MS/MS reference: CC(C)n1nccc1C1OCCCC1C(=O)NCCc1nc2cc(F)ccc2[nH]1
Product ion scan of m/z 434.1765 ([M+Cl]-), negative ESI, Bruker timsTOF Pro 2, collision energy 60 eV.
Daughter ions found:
strong (>30%): 149.0523 178.0781
medium (5-30%): 148.0438 161.0521
weak (<5%): 129.0463
